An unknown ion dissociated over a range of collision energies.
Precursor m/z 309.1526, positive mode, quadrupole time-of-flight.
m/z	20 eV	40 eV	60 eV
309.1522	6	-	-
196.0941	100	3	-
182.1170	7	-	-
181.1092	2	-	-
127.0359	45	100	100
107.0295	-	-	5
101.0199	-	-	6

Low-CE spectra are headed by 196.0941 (C11H12F2N+); high-CE spectra are headed by 127.0359 (C7H5F2+).
Question: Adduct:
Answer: [M+H]+
Question: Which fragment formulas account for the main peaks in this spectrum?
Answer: 196.0941 C11H12F2N+, 127.0359 C7H5F2+
Question: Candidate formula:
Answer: C15H18F2N4O
Question: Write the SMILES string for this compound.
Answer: CN(C)c1noc(CN(Cc2ccc(F)cc2F)C2CC2)n1
